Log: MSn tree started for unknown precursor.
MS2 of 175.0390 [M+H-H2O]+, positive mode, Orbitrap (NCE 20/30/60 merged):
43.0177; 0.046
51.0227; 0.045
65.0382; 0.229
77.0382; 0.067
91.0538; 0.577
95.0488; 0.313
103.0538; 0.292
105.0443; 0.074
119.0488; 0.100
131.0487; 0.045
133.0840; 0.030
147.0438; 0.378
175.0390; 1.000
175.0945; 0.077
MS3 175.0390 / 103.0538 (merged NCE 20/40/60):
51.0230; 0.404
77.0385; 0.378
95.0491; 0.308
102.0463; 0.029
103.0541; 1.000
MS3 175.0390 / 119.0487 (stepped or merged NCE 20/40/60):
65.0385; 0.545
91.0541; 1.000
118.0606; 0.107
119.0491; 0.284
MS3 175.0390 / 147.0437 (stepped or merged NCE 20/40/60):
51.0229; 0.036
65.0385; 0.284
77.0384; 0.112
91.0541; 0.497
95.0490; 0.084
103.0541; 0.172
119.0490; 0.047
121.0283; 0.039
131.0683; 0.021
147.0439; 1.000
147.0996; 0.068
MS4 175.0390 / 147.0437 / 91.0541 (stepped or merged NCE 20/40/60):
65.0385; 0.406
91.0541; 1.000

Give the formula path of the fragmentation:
C10H7O3+, minus C2O3 gives C8H7+
C10H7O3+, minus C2O2 gives C8H7O+
C10H7O3+, minus CO gives C9H7O2+, minus C2O2 gives C7H7+
1. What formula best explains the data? C10H8O4
2. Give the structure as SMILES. O=C(O)c1oc2ccccc2c1CO
